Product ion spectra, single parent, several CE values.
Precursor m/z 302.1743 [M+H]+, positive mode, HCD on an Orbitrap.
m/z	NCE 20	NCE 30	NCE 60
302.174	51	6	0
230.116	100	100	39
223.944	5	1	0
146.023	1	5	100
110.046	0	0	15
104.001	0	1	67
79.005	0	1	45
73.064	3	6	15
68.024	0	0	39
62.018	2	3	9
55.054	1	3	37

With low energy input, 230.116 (C9H17ClN5+) is the prominent product ion; with high energy input, 146.023 (C3H5ClN5+) is.
Fragment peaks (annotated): 230.116 C9H17ClN5+; 146.023 C3H5ClN5+; 110.046 C3H4N5+; 73.064 C4H9O+; 55.054 C4H7+
What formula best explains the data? C13H24ClN5O
Ontology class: Organoheterocyclic compounds > Triazines > Aminotriazines
SMILES: CCCCCCNc1nc(Cl)nc(NC(C)(C)CO)n1
What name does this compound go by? 2-{[4-chloro-6-(hexylamino)-1,3,5-triazin-2-yl]amino}-2-methyl-1-propanol
